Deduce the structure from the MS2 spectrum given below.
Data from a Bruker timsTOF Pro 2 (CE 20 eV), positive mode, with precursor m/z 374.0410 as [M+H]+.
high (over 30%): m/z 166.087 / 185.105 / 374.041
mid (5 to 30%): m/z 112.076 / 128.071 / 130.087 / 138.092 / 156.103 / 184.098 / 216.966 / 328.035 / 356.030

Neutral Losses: H2O (water) to 356.030
Formula: C15H17BrFNO4
Groups: carboxylic acid, amide, benzene ring, piperidine, aryl fluoride, aryl bromide
Smiles: CC(Oc1ccc(F)cc1Br)C(=O)N1CCCC(C(=O)O)C1
